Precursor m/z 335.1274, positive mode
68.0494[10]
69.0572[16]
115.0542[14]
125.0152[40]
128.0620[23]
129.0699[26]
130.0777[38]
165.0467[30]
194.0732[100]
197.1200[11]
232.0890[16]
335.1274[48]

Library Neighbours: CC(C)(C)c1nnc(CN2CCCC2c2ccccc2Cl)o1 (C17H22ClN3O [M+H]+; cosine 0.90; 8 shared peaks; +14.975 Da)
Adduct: [M+H]+
Neutral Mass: 334.1197
Candidate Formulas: C19H20F2OS (-0.5 ppm), C21H18O4 (-1.2 ppm), C16H19ClN4O2 (+1.4 ppm), C10H23FN2O7S (-2.6 ppm), C22H19FS (+2.9 ppm); 38 CHNOPSFCl formulas within 5 ppm
Formula: C16H19ClN4O2
Diagnostic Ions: 125.0152 = chlorobenzyl
Smiles: c1ccc(C2CCCN2CCc2cn(CC(=O)O)nn2)cc1Cl
Instrument: Orbitrap ID-X, MSn scans merged into one pseudo-MS2
Collision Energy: NCE 20/30/40/60 merged
